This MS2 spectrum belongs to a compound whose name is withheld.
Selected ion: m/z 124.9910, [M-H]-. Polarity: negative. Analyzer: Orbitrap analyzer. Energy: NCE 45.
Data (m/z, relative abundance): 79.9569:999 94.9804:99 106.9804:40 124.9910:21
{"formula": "C2H6O4S", "smiles": "S(=O)(=O)(O)CCO", "name": "Isethionic acid"}
